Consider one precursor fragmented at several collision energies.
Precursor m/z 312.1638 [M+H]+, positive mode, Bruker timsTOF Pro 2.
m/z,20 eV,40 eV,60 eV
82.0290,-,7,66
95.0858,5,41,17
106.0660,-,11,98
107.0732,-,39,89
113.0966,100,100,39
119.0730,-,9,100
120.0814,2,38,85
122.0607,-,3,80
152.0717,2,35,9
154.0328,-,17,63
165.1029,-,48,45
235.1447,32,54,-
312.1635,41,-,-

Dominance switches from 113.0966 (C7H13O+) to 119.0730 (C8H9N+) across the collision energy range.
1. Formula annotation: C16H25NO3S
2. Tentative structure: C(CN(C)c1ccc(S(=O)(=O)CC)cc1)C1CCOCC1
